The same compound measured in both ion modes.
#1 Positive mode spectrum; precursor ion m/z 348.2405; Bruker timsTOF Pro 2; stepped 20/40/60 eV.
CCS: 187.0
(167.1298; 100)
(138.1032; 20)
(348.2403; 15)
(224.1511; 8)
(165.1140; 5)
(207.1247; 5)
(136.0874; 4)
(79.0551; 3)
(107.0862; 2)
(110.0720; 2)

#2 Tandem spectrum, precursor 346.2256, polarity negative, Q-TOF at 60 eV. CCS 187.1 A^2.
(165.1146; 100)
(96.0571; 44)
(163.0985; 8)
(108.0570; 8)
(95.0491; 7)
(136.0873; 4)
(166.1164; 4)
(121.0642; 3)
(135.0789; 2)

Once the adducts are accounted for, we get 347.2332 from 348.2405 as [M+H]+; 347.2329 from 346.2256 as [M-H]-.
1. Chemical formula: C18H29N5O2
2. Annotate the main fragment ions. from the [M+H]+ precursor, 224.1511 C10H18N5O+; 207.1247 C10H15N4O+; 167.1298 C8H15N4+; 165.1140 C8H13N4+; 138.1032 C7H12N3+
3. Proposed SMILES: Cc1nc(C2CCCN(C(=O)CNC(=O)CCC3CCCC3)C2)n[nH]1
4. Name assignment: 3-cyclopentyl-N-{2-[3-(5-methyl-1H-1,2,4-triazol-3-yl)piperidin-1-yl]-2-oxoethyl}propanamide
